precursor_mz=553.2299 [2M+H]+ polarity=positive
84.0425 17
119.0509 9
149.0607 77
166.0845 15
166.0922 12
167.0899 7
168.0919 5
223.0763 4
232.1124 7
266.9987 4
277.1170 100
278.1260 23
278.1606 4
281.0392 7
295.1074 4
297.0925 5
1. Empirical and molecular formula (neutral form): C14H16N2O4
2. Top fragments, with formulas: 277.1170 C14H17N2O4+; 166.0845 C9H12NO2+; 149.0607 C9H9O2+; 119.0509 C8H7O+; 84.0425 C4H6NO+
3. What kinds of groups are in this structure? amide; lactam; benzene ring
4. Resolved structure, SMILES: O=C1CCC(C(=O)NCCc2ccc3c(c2)OCO3)N1
5. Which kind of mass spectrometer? Bruker timsTOF Pro 2
6. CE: 40 eV
7. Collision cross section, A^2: 221.8
